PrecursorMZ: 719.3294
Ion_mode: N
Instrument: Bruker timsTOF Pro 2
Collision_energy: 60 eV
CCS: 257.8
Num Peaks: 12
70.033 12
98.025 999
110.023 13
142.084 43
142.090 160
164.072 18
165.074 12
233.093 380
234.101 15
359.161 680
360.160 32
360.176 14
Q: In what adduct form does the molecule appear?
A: [2M-H]-
Q: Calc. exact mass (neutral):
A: 360.1685
Q: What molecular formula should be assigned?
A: C19H24N2O5
Q: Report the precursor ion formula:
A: C38H47N4O10-
Q: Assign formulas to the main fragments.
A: 359.161 C19H23N2O5-; 233.093 C12H13N2O3-; 98.025 C4H4NO2-
Q: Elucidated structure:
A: COc1ccc(N2CC(C(=O)NC3(CC(=O)O)CCCC3)CC2=O)cc1
